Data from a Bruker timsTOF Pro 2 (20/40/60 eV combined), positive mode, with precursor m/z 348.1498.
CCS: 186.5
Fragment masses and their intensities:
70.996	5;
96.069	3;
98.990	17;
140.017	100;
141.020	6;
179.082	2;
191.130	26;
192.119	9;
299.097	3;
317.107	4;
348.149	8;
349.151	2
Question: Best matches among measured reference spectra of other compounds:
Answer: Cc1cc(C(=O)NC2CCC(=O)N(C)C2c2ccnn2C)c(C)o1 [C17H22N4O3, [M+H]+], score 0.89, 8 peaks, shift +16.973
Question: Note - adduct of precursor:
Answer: [M+H]+
Question: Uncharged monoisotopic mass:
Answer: 347.1416
Question: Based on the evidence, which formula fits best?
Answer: C16H21N5O2S
Question: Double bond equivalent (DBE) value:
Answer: 9
Question: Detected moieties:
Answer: amide, lactam, pyrazole
Question: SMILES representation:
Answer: Cc1nsc(C)c1C(=O)NC1CCC(=O)N(C)C1c1ccnn1C
